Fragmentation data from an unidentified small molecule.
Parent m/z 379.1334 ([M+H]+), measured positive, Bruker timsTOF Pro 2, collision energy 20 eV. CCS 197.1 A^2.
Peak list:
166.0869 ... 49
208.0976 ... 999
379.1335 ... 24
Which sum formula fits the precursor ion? C18H23N2O5S+
Peak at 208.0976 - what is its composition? C11H14NO3+
What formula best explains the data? C18H22N2O5S
What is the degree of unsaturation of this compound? 9
Annotated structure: C1CCC2C(=O)N(CCC(=O)Nc3cccc(S(C)(=O)=O)c3)C(=O)C2C1
